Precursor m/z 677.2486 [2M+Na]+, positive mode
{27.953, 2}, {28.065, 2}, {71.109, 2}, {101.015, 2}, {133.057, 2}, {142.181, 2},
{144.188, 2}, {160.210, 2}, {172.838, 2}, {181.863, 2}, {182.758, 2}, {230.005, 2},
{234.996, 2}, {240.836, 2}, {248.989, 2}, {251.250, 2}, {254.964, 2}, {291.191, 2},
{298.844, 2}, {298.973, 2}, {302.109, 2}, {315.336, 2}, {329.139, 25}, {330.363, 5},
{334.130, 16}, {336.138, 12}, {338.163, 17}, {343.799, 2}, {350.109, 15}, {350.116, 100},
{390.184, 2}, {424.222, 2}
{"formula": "C16H19F2NO4", "smiles": "CC1CCC(C(=O)O)C(C)N1Cc1cccc2c1OC(F)(F)O2", "instrument": "Bruker timsTOF Pro 2", "collision_energy": "stepped 20/40/60 eV", "ccs": "242.8"}
